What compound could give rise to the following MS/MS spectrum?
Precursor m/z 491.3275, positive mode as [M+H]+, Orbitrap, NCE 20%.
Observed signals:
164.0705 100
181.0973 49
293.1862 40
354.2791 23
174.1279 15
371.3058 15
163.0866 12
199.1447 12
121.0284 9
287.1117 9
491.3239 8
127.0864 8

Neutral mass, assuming [M+H]+: 491.3275 - 1.0073 = 490.3202 Da.
Within 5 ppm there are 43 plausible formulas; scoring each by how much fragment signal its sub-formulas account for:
C28H43FN2O4 -0.9 ppm, 97%
C31H42N2O3 +1.4 ppm, 97%
C21H40F2N8O3 +2.2 ppm, 97%
Equal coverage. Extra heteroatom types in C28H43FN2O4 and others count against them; C31H42N2O3 stands (+1.4 ppm, RDBE 12).
So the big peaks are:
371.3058 C24H39N2O+, loss of C7H4O2
354.2791 C24H36NO+, loss of C7H7NO2
181.0973 C9H13N2O2+, loss of C22H30O
174.1279 C12H16N+, loss of C19H27NO3
164.0705 C9H10NO2+, loss of C22H33NO
Q: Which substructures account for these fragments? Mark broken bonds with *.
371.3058 *NCCNC(=O)CCC=CCC=CCC=CCC=CCC=CCC=CCC
354.2791 *CCNC(=O)CCC=CCC=CCC=CCC=CCC=CCC=CCC
181.0973 *NCCNC(=O)c1ccccc1O
164.0705 *CCNC(=O)c1ccccc1O
Thus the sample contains Edasalonexent (C31H42N2O3), drawn as C(C=CCC=CCC=CCC=CCC)C=CCC=CCCC(=O)NCCNC(=O)c1ccccc1O.
Into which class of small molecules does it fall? Benzenoids > Benzene and substituted derivatives > Benzoic acids and derivatives
